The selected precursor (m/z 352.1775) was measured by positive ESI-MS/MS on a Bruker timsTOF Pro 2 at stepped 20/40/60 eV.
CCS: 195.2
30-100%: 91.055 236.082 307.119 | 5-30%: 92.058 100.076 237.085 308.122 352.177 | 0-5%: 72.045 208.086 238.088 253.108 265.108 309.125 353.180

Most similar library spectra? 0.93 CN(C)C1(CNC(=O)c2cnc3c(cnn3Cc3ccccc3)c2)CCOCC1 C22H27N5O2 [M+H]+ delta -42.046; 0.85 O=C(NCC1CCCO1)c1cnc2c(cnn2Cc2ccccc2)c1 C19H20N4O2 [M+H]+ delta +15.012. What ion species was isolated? [M+H]+. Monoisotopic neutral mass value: 351.1695. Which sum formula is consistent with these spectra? C19H21N5O2. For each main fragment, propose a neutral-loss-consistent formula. 307.119 C17H15N4O2+, 236.082 C14H10N3O+, 100.076 C5H10NO+, 91.055 C7H7+. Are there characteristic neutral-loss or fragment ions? 91.055 = benzyl/tropylium. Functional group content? amide, benzene ring, pyridine, pyrazole. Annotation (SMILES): CN(C)C(=O)CCNC(=O)c1cnc2c(cnn2Cc2ccccc2)c1.
